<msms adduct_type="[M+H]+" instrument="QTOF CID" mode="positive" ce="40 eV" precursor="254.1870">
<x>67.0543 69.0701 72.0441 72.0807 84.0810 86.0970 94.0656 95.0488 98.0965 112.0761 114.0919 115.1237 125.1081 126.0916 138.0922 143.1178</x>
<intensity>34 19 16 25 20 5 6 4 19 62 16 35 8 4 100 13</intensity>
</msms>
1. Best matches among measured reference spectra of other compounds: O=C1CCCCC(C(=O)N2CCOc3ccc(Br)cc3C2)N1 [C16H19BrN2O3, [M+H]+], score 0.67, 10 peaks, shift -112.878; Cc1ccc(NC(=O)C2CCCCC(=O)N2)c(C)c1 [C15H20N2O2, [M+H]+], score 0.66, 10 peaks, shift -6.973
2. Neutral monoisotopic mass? 253.1790
3. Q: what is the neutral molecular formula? C13H23N3O2
4. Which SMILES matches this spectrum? CC(C)C1C(=O)NCCN1C(=O)C1CCC(N)C1
